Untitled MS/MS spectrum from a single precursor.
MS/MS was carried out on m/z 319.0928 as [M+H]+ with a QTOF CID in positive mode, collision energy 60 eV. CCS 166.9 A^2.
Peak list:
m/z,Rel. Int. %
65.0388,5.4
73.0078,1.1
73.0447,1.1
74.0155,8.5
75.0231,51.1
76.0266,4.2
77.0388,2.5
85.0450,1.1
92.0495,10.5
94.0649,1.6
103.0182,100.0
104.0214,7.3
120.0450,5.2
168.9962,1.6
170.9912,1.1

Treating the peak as [M+H]+ leaves a neutral of 319.0928 - 1.0073 = 318.0855 Da.
Accurate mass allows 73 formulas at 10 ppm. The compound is C13H16F2N2O3S (+1.7 ppm, 6 rings plus double bonds).
Assign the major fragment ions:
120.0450 C7H6NO+, loss of C6H11F2NO2S
103.0182 C7H3O+, loss of C6H14F2N2O2S
92.0495 C6H6N+, loss of C7H11F2NO3S
75.0231 C6H3+, loss of C7H14F2N2O3S
74.0155 C6H2+, loss of C7H15F2N2O3S
65.0388 C5H5+, loss of C8H12F2N2O3S
Compound: CC1(CC(F)F)CN(S(=O)(=O)c2ccc(C(N)=O)cc2)C1; Formula: C13H16F2N2O3S
